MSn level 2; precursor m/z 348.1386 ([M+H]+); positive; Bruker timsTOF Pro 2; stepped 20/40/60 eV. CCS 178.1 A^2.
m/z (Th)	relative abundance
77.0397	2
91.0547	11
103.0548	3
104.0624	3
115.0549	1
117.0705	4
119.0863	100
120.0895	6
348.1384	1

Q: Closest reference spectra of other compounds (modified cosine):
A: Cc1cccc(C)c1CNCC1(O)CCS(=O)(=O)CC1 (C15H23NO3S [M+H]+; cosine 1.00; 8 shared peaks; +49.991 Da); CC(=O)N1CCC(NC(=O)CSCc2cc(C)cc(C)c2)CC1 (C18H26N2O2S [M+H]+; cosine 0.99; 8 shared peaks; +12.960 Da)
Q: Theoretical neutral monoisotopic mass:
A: 347.1304
Q: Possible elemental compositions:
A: C25H17NO (+0.9 ppm), C17H21N3O3S (+2.8 ppm), C19H22ClNO3 (+7.2 ppm), C10H18FN9O2S (+7.2 ppm), C12H19F2N7OS (-7.7 ppm); 72 CHNOPSFCl formulas within 10 ppm
Q: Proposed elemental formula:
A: C17H21N3O3S
Q: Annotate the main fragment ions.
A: 119.0863 C9H11+; 117.0705 C9H9+; 91.0547 C7H7+
Q: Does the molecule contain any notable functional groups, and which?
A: sulfone, urea, benzene ring, pyridine
Q: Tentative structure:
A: Cc1cccc(C)c1CN(C)C(=O)Nc1cc(S(C)(=O)=O)ccn1
Q: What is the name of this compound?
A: 3-[(2,6-dimethylphenyl)methyl]-1-(4-methanesulfonylpyridin-2-yl)-3-methylurea
